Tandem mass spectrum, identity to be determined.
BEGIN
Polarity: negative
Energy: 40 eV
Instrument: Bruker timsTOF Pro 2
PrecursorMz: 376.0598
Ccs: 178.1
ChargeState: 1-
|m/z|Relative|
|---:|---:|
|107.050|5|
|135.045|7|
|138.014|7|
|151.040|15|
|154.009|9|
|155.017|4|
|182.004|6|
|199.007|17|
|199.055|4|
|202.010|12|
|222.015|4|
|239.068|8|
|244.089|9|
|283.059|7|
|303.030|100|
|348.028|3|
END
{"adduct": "[M-H]-", "formula": "C14H14F3N3O4S", "smiles": "CCn1ncc(NS(=O)(=O)c2ccc(C(=O)O)c(C)c2)c1C(F)(F)F", "name": "4-{[1-ethyl-5-(trifluoromethyl)-1H-pyrazol-4-yl]sulfamoyl}-2-methylbenzoic acid"}
